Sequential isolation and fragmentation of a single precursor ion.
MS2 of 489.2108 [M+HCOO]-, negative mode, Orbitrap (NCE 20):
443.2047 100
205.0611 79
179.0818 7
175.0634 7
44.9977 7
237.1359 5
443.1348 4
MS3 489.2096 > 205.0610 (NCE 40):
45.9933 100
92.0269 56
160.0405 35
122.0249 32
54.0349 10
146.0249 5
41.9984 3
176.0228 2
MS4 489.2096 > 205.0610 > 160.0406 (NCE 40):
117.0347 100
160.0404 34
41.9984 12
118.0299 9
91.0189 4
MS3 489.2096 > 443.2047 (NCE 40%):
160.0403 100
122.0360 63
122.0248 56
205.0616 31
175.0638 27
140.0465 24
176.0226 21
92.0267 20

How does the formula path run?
C22H29N6O7- -(C12H20N4O4)-> C10H9N2O3- -(CH3NO)-> C9H6NO2-
C22H29N6O7- -(CH2O2)-> C21H27N6O5-
Formula	C21H28N6O5
Smiles	CCC(NC(=O)Nc1cnn(CC(=O)N2CC(C)OC(C)C2)c1)c1cccc([N+](=O)[O-])c1
